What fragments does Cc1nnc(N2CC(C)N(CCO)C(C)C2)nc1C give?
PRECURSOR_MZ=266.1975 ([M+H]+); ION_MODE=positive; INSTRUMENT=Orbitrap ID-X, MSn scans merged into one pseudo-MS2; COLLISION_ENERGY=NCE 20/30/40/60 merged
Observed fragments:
42.0338	9	C2H4N+
43.0417	3	C2H5N+
56.0494	6	C3H6N+
58.0650	2	C3H8N+
70.0650	3	C4H8N+
83.0603	5
84.0806	3	C5H10N+
102.0912	8	C5H12NO+
110.0712	3	C5H8N3+
125.0821	3	C5H9N4+
148.0868	3	C8H10N3+
165.1135	100	C8H13N4+
205.1448	41	C11H17N4+
207.1605	3	C11H19N4+
266.1977	39	C13H24N5O+
